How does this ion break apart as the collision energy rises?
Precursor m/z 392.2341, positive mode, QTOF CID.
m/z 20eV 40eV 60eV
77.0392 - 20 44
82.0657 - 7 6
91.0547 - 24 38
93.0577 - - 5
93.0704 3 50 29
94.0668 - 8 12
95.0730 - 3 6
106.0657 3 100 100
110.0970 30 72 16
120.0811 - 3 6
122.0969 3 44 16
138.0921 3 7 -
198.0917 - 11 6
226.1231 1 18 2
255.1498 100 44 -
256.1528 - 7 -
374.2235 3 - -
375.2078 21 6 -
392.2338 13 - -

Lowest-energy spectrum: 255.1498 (C16H19N2O+) on top. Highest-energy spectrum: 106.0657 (C7H8N+) on top.
ADDUCT	[M+H]+
FORMULA	C24H29N3O2
SMILES	CCN(C(=O)Cc1ccc(NC(=O)C2(N)CC3(CCC3)C2)cc1)c1ccccc1
